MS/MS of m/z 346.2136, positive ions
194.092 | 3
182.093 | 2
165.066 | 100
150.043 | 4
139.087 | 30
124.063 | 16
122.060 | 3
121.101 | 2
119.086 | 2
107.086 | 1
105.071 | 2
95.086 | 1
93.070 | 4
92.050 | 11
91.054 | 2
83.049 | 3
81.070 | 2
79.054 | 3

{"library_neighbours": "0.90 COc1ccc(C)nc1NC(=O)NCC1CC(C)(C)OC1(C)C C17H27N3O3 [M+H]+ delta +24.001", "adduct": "[M+H]+", "candidate_formulas": "C19H27N3O3 (+3.1 ppm), C17H24FN7 (-4.1 ppm), C14H27F4N3O2 (+6.9 ppm), C24H27NO (-8.5 ppm); 26 CHNOPSFCl formulas within 10 ppm", "formula": "C19H27N3O3", "fragments": "165.066 C8H9N2O2+, 139.087 C7H11N2O+, 124.063 C6H8N2O+, 93.070 C7H9+, 92.050 C6H6N+", "smiles": "COc1ccc(C)nc1NC(=O)N1CC2(CCC2)C1C1CCOCC1", "instrument": "Bruker timsTOF Pro 2", "collision_energy": "40 eV", "ccs": "187.3"}
